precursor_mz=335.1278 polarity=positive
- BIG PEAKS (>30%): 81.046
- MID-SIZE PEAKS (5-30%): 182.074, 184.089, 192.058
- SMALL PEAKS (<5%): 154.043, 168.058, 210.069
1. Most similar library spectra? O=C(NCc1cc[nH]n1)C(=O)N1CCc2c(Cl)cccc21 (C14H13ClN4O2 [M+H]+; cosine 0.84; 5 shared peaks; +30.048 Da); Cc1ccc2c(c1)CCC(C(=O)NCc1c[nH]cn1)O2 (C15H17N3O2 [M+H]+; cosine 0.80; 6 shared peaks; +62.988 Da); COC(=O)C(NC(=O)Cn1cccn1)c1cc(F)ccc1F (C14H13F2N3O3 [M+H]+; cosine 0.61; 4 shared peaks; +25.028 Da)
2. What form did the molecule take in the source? [M+H]+
3. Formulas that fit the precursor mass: C13H19F5O4 (+0.5 ppm), C16H19ClN4O2 (+2.6 ppm), C12H12F2N10 (-2.8 ppm), C12H24ClFO7 (+3.2 ppm); 76 CHNOPSFCl formulas within 10 ppm
4. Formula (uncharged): C16H19ClN4O2
5. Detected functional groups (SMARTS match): amide, benzene ring, pyrazole, aryl chloride
6. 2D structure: c1(NC(=O)C(=O)NCc2cc[nH]n2)c(CC)ccc(Cl)c1CC
7. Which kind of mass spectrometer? Bruker timsTOF Pro 2
8. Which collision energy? 40 eV
9. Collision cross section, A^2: 188.7
